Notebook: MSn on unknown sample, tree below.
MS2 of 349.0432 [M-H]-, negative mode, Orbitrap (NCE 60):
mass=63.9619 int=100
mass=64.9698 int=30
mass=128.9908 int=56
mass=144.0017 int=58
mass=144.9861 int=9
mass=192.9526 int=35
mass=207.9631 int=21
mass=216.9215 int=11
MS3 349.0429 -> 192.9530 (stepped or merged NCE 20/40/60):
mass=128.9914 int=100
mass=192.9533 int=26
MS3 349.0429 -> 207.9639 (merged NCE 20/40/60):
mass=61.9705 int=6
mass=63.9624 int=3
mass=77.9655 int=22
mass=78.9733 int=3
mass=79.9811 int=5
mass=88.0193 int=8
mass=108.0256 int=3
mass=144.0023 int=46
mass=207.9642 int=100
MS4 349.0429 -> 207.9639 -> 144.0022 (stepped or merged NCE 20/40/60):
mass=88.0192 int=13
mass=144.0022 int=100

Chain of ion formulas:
C13H15ClFN2O4S- -(C7H12N2O2)-> C6H3ClFO2S-
C13H15ClFN2O4S- -(C7H11NO2)-> C6H4ClFNO2S-
Molecular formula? C13H16ClFN2O4S
What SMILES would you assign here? O=C(O)CN1CCC(NS(=O)(=O)c2cc(F)cc(Cl)c2)CC1
